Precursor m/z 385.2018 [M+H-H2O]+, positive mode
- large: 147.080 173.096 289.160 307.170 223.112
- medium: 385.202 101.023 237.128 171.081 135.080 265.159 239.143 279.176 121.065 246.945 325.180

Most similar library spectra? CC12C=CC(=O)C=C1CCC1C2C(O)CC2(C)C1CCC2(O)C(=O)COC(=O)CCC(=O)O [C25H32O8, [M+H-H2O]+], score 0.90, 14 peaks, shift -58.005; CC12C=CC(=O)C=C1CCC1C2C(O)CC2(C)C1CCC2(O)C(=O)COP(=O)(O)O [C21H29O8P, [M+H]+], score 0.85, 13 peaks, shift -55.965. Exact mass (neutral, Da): 402.2042. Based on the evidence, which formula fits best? C23H30O6. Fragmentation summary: 307.170 C21H23O2+; 289.160 C21H21O+; 223.112 C16H15O+; 173.096 C12H13O+; 147.080 C10H11O+. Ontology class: Lipids and lipid-like molecules > Steroids and steroid derivatives > Pregnane steroids. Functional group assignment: ester; ketone; alcohol; steroid-type tetracycle. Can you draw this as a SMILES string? CC(=O)OCC(=O)C1(O)CCC2C3CCC4=CC(=O)C=CC4(C)C3C(O)CC21C. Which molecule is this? prednisolone acetate. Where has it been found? Rehmannia glutinosa. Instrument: Orbitrap ID-X. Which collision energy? NCE 20%.
